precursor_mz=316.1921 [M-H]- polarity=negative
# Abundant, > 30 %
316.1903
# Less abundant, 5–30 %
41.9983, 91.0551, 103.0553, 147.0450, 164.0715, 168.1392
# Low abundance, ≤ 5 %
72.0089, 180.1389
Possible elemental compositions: C19H27NO3 (+0.9 ppm), C17H29F2NS (+1.6 ppm), C9H25F2N7O3 (+2.2 ppm), C14H27F4NO2 (+5.0 ppm); 8 CHNOPSFCl formulas within 5 ppm
Which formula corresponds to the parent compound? C19H27NO3
Which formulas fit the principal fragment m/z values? 168.1392 C10H18NO-, 147.0450 C9H7O2-, 91.0551 C7H7-
Which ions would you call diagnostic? 41.9983 = cyanate
Likely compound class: Organic acids and derivatives > Carboxylic acids and derivatives > Amino acids, peptides, and analogues
Candidate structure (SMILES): C(Cc1ccccc1)(NC(=O)C1CCC(C(C)C)CC1)C(=O)O
What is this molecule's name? nateglinide
Which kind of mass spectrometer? Orbitrap ID-X, MSn scans merged into one pseudo-MS2
Collision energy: merged NCE 20/30/40/45/60
